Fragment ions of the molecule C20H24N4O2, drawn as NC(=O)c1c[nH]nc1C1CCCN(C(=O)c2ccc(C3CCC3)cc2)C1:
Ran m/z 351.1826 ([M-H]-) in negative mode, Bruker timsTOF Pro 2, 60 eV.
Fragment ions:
peakList <- data.frame(masses = c(80.0375, 103.0550, 105.0329, 106.0401, 106.0525, 119.0608, 121.0766, 123.0433, 131.0485, 133.0754, 148.0858, 164.0824, 280.1467, 305.1414, 323.1503),
  heights = c(18, 9, 21, 18, 24, 11, 100, 24, 8, 17, 12, 38, 30, 78, 24),
  label = c("C4H4N2-", "C8H7-", "C7H5O-", "C5H4N3-", "C6H6N2-", "C7H7N2-", "C7H9N2-", NA, "C9H7O-", "C8H9N2-", "C8H10N3-", "C8H10N3O-", "C17H18N3O-", "C18H17N4O-", "C18H19N4O2-"))
